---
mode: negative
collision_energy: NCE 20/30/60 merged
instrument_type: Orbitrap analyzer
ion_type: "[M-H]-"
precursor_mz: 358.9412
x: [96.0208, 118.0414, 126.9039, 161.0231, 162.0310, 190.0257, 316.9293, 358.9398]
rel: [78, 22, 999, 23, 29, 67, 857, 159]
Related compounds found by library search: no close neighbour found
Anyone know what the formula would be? C12H9IO5
Fragmentation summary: 316.9293 C10H6IO4-, 190.0257 C10H6O4-, 126.9039 I-
From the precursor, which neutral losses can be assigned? C2H2O (ketene) to 316.9293
Give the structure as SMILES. c1(I)c(O)cc(OC(C)=O)c2c(=O)cc(C)oc12
